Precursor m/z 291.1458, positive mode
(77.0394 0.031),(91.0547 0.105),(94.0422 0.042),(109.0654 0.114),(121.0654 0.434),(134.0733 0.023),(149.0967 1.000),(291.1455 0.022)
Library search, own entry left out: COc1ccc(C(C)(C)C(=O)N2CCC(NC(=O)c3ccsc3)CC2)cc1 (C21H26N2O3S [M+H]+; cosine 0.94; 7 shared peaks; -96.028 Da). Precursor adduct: [M+H]+. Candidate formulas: C14H18N4O3 (+2.2 ppm), C12H20F2N4S (+2.9 ppm), C13H23ClN2O3 (-4.1 ppm), C8H20F2N4O5 (-5.7 ppm); 18 CHNOPSFCl formulas within 10 ppm. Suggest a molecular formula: C14H18N4O3. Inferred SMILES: COc1ccc(C(C)(C)C(=O)NCc2n[nH]c(=O)[nH]2)cc1. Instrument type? Bruker timsTOF Pro 2. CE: 20/40/60 eV combined. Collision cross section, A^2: 172.3.
